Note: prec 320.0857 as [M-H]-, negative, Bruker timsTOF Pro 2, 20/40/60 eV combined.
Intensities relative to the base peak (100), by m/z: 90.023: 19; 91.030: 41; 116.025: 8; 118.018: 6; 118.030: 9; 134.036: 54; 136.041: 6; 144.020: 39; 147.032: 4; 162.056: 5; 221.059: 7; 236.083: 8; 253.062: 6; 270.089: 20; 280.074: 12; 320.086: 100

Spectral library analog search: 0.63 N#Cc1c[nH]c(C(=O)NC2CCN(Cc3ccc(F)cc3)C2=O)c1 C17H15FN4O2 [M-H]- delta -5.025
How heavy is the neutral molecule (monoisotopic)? 321.0925
Formula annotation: C15H13F2N3O3
Annotate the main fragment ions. 280.074 C15H10N3O3-, 270.089 C14H12N3O3-, 253.062 C14H9N2O3-, 236.083 C14H10N3O-, 134.036 C6H4N3O-, 116.025 C6H2N3-, 91.030 C5H3N2-, 90.023 C5H2N2-
Loss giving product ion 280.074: F2H2
Translate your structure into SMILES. COc1cccc(CNC(=O)c2cc(C#N)c[nH]2)c1OC(F)F
